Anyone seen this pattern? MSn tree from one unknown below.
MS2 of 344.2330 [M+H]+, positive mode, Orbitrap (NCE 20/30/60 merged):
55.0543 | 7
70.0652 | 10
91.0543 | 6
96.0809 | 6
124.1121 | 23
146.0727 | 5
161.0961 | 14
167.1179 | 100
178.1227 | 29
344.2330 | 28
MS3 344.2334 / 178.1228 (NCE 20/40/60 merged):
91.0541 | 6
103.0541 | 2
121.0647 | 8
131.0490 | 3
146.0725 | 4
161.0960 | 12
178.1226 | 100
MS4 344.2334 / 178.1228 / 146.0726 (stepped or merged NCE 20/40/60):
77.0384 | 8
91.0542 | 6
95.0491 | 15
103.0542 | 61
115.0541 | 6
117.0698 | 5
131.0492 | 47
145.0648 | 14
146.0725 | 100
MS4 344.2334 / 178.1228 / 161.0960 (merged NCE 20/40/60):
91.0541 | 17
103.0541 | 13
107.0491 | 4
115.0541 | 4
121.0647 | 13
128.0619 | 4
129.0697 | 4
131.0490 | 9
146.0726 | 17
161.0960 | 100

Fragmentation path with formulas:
C20H30N3O2+, minus C9H14N2O gives C11H16NO+, minus CH6N gives C10H10O+
C20H30N3O2+, minus C9H14N2O gives C11H16NO+, minus H3N gives C11H13O+
- Molecular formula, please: C20H29N3O2
- Inferred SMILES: C(=O)(NC1CCN(C2CC2)CC1)N1CCC(c2ccc(OC)cc2)C1
